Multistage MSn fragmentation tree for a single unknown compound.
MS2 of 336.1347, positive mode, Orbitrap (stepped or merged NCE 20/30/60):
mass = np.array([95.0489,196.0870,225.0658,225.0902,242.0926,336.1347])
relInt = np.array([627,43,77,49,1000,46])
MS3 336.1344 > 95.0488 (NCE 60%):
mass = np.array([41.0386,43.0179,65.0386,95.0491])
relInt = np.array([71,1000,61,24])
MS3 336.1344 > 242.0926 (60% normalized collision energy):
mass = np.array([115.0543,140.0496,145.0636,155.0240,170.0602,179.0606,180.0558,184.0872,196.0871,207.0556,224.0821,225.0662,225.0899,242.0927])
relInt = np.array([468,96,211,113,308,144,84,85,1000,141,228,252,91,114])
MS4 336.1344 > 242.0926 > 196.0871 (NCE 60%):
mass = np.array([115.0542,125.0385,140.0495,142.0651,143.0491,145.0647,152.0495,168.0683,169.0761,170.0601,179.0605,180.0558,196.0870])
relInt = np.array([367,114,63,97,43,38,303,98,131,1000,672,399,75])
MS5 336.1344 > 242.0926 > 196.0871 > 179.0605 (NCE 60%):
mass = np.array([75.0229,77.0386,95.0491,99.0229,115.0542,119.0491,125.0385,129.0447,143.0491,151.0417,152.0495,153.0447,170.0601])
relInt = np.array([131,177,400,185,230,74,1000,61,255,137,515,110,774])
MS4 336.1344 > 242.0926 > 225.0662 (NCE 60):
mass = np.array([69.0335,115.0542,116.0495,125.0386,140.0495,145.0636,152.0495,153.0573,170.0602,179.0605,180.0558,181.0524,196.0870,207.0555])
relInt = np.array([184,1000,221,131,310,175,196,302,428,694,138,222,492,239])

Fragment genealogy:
C19H18N3O3+ -(C13H11N3O2)-> C6H7O+
C19H18N3O3+ -(C6H6O)-> C13H12N3O2+ -(CH2O2)-> C12H10N3+ -(H3N)-> C12H7N2+
C19H18N3O3+ -(C6H6O)-> C13H12N3O2+ -(H3N)-> C13H9N2O2+
Note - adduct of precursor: [M+H]+
Provide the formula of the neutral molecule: C19H17N3O3
Give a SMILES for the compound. Cc1ccc(CNc2ncnc3ccc(-c4ccc(CO)o4)cc23)o1
